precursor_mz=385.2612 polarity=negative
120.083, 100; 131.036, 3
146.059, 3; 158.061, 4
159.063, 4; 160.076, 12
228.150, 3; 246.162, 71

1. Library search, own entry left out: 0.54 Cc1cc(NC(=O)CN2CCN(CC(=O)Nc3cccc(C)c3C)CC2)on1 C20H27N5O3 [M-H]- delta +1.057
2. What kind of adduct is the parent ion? [M-H]-
3. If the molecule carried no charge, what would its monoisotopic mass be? 386.2682
4. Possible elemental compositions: C22H34N4O2 (+0.8 ppm), C15H34N10S (-1.0 ppm), C20H39N2O3P (-3.5 ppm), C20H33F3N4 (+7.1 ppm); 26 CHNOPSFCl formulas within 10 ppm
5. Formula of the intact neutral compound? C22H34N4O2
6. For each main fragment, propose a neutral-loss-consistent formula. 246.162 C14H20N3O-; 228.150 C14H18N3-; 160.076 C10H10NO-; 158.061 C10H8NO-; 120.083 C8H10N-
7. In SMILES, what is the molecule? CCc1ccccc1NC(=O)CN1CCN(C(=O)NC2CCC(C)CC2)CC1
8. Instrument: Bruker timsTOF Pro 2
9. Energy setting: 60 eV
10. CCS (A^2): 204.8
